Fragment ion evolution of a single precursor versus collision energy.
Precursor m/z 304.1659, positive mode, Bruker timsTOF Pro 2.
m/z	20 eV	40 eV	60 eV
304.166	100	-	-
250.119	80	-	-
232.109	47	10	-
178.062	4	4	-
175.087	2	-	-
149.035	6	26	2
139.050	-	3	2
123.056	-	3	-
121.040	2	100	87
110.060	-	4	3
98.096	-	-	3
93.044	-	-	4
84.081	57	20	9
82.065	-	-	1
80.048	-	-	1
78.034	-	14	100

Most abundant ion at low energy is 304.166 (C16H22N3O3+); at high energy it is 78.034 (C5H4N+).
1. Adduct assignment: [M+H]+
2. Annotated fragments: 250.119 C12H16N3O3+; 232.109 C12H14N3O2+; 149.035 C7H5N2O2+; 121.040 C6H5N2O+; 84.081 C5H10N+; 78.034 C5H4N+
3. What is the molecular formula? C16H21N3O3
4. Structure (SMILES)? NC(=O)c1ccc(C(=O)N2CCCC(OCC3CC3)C2)nc1
